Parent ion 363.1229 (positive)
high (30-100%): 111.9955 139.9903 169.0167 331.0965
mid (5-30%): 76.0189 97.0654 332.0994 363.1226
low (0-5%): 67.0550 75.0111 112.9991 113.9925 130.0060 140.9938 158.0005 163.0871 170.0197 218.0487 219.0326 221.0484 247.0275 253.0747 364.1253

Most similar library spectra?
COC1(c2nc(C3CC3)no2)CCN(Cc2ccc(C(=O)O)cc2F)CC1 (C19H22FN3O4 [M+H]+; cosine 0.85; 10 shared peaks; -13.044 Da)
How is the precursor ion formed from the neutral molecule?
[M+H]+
So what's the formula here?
C17H19ClN4O3
Give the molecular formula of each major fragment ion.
331.0965 C16H16ClN4O2+, 169.0167 C7H6ClN2O+, 111.9955 C5H3ClN+
SMILES:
n1oc(C2(OC)CCN(C(=O)c3ccc(Cl)cn3)CC2)nc1C1CC1
Instrument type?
Bruker timsTOF Pro 2
CE:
20/40/60 eV combined
Collision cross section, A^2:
183.3
